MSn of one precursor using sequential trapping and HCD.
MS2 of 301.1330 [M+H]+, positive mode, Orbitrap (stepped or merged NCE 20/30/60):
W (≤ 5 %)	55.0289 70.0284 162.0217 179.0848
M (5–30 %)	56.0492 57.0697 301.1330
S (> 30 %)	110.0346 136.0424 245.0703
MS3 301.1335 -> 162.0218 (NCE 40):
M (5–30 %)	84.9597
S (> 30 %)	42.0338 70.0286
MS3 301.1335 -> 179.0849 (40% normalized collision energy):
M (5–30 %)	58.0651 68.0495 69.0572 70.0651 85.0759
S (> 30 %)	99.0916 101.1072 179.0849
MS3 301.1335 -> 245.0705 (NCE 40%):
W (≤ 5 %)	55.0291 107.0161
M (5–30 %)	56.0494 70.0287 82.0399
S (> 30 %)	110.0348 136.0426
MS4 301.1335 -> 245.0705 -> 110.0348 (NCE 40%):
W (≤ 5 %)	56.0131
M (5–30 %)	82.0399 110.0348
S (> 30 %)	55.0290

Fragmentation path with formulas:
C12H21N4O3S+ -(C7H13N3)-> C5H8NO3S+
C12H21N4O3S+ -(C4H8)-> C8H13N4O3S+ -(C4H9NO2S)-> C4H4N3O+
Suggest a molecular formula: C12H20N4O3S. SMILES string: CC(C)(C)n1cc(NC(=O)N2CCS(=O)(=O)CC2)cn1.
